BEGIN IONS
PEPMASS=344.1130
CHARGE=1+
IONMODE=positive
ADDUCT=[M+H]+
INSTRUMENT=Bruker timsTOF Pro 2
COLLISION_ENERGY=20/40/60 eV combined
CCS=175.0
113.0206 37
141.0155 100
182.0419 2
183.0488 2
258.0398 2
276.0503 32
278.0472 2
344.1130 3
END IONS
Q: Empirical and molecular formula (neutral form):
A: C16H19F2NO3S
Q: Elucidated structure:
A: O=C(c1cc(F)cc(F)c1)N(C1CCCC1)C1CCS(=O)(=O)C1
